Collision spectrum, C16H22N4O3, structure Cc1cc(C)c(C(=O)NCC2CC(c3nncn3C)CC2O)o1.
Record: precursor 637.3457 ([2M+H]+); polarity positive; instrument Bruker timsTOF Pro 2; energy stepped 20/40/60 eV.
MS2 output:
30-100%: [319.177 [C16H23N4O3+]]
5-30%: [301.167 [C16H21N4O2+]; 205.108 [C10H13N4O+]; 162.103 [C9H12N3+]; 123.043 [C7H7O2+]]
0-5%: [179.130 [C9H15N4+]]
CCS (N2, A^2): 241.6
